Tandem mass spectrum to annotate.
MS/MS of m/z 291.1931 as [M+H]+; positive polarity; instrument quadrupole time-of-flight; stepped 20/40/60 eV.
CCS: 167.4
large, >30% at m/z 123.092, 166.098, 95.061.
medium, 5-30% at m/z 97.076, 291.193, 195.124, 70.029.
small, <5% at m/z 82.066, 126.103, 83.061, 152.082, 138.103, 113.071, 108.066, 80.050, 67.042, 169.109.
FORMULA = C14H22N6O
GROUPS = urea, pyrazole
SMILES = Cc1nn(C)cc1C(C)NC(=O)N(C)Cc1cnn(C)c1
